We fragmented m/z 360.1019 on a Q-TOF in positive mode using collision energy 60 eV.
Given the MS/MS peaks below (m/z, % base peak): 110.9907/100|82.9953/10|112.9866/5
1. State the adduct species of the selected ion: [M+H]+
2. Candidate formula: C17H17N3O4S
3. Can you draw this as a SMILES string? COc1ccc(CCNC(=O)Cn2nc(-c3cccs3)oc2=O)cc1
